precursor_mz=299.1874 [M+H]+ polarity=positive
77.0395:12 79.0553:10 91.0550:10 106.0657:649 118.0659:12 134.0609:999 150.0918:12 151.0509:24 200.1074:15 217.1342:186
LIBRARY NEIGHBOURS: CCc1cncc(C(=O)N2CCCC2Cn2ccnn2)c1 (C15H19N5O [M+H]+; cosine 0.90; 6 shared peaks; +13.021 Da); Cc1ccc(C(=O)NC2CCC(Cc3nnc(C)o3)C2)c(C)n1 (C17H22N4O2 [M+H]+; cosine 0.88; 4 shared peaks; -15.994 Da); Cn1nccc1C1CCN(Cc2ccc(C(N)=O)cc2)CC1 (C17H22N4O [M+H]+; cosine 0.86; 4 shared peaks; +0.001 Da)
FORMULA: C17H22N4O
NAME: 4-{[3-(4-methyl-1H-pyrazol-1-yl)piperidin-1-yl]methyl}benzamide
SMILES: N1(Cc2ccc(C(N)=O)cc2)CCCC(n2cc(C)cn2)C1
INSTRUMENT: Bruker timsTOF Pro 2
COLLISION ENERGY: 40 eV
CCS: 175.6
